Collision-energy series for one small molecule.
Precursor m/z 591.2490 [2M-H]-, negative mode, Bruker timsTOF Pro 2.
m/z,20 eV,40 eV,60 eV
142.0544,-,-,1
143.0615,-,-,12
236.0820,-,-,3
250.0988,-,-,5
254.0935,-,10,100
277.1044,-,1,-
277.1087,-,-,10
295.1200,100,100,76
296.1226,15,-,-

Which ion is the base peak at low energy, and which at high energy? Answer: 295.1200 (C16H15N4O2-) and 254.0935 (C14H12N3O2-), respectively.
Fragments	295.1200 C16H15N4O2-, 277.1087 C16H13N4O-, 254.0935 C14H12N3O2-, 143.0615 C9H7N2-
Formula	C16H16N4O2
Smiles	N#CCC1(O)CCN(C(=O)c2c[nH]nc2-c2ccccc2)C1
